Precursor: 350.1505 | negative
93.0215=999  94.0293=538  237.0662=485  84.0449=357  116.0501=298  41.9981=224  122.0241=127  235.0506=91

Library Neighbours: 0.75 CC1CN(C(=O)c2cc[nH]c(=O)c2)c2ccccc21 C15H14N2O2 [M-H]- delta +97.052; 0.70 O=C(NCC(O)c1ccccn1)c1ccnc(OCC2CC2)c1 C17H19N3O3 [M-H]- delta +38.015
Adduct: [M-H]-
Neutral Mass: 351.1583
Candidate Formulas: C10H19F2N9O3 (-0.3 ppm), C20H21N3O3 (-1.5 ppm), C13H27ClN5O2P (-3.7 ppm), C14H26ClN3O5 (+4.8 ppm); 27 CHNOPSFCl formulas within 5 ppm
Formula: C20H21N3O3
Fragments: 237.0662 C14H9N2O2-, 116.0501 C8H6N-, 94.0293 C5H4NO-, 93.0215 C5H3NO-, 84.0449 C4H6NO-
Diagnostic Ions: 41.9981 = cyanate
Smiles: O=C1CCCN1CCC1CN(C(=O)c2cc[nH]c(=O)c2)c2ccccc21
Instrument: Orbitrap ID-X
Collision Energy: NCE 60%
